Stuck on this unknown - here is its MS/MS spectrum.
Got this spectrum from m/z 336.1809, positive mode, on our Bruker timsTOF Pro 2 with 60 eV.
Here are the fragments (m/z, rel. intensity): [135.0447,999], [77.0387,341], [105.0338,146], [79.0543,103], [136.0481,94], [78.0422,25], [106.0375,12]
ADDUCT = [M+H]+
FORMULA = C18H25NO5
GROUPS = alcohol; tertiary amine; benzene ring; morpholine
SMILES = OC(COCc1ccc2c(c1)OCO2)CN1CCOCC12CCC2
